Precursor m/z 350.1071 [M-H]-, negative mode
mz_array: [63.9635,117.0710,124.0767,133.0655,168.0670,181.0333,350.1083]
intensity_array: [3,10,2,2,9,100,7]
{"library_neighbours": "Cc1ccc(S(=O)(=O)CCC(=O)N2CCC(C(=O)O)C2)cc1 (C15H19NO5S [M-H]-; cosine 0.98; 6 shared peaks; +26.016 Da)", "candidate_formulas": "C17H21NO5S (+0.9 ppm), C19H18N3O2P (+2.0 ppm), C15H24ClFNO3P (-6.4 ppm), C15H20F3NO3S (+7.9 ppm), C12H19F2N5O3S (-9.4 ppm); 78 CHNOPSFCl formulas within 10 ppm", "formula": "C17H21NO5S", "fragments": "181.0333 C9H9O2S-; 168.0670 C8H10NO3-; 117.0710 C9H9-", "rdbe": "8", "groups": "carboxylic acid, amide, sulfone, benzene ring, pyrrolidine", "smiles": "O=C(O)C1CCN(C(=O)CCS(=O)(=O)c2ccc3c(c2)CCC3)C1", "name": "1-[3-(2,3-dihydro-1H-indene-5-sulfonyl)propanoyl]pyrrolidine-3-carboxylic acid", "instrument": "Bruker timsTOF Pro 2", "collision_energy": "stepped 20/40/60 eV", "ccs": "174.4"}
